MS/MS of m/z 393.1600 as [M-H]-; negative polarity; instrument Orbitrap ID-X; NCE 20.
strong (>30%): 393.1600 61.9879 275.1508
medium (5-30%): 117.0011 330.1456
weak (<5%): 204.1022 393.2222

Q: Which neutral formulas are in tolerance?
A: C13H24ClF5N6 (+0.4 ppm), C18H26N4O4S (-0.5 ppm), C23H26ClF3 (-0.6 ppm), C14H30F3N2O3PS (+1.5 ppm), C19H22N8S (-3.9 ppm); 56 CHNOPSFCl formulas within 5 ppm
Q: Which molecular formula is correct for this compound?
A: C18H26N4O4S
Q: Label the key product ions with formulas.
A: 275.1508 C14H19N4O2-, 117.0011 C4H5O2S-
Q: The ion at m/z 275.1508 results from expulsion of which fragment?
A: C4H6O2S
Q: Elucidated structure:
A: CC(C)C(=O)Nc1cc(C(=O)N2CCN(C3CCS(=O)(=O)C3)CC2)ccn1
